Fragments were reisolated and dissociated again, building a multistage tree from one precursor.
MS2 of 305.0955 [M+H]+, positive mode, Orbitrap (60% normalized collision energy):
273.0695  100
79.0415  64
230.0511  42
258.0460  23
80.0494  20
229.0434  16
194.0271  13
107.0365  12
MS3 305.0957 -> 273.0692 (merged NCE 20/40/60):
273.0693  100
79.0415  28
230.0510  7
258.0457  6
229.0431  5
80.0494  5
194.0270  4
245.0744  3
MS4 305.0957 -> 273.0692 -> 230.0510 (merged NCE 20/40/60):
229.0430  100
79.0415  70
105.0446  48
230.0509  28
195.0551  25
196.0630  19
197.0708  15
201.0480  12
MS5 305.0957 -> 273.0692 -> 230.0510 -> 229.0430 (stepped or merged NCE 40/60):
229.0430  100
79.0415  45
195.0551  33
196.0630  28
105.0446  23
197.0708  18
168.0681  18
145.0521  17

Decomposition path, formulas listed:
C15H17N2O3S+ -(CH4O)-> C14H13N2O2S+ -(C2H3O)-> C12H10N2OS+ -(H)-> C12H9N2OS+
FORMULA: C15H16N2O3S
SMILES: CCc1c(C)sc(NC(=O)c2ccncc2)c1C(=O)OC
